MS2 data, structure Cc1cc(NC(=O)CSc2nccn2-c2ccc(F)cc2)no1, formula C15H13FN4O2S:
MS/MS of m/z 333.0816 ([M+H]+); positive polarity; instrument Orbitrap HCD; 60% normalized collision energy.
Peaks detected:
Big peaks (>30%):
148.055, 174.059, 207.039 [C10H8FN2S+]
Mid-size peaks (5-30%):
71.990 [C2H2NS+], 99.055 [C4H7N2O+], 121.044, 156.985, 180.028, 193.023 [C9H6FN2S+], 235.034 [C11H8FN2OS+]
Small peaks (<5%):
91.054, 128.049 [C9H6N+], 134.040, 135.048, 136.055, 166.012
